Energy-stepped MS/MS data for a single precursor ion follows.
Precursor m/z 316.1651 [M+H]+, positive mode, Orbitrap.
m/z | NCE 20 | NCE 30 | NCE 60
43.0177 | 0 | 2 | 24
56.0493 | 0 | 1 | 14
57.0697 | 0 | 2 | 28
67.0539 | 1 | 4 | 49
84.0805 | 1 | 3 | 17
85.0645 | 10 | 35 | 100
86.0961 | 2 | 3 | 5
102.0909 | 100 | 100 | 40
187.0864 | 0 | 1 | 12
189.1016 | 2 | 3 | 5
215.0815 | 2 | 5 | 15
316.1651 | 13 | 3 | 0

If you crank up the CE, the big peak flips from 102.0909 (C5H12NO+) to 85.0645 (C5H9O+).
1. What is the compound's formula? C17H21N3O3
2. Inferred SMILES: O=C(NCC1CCCO1)Nc1cc2c3c(c1)CCN3C(=O)CC2
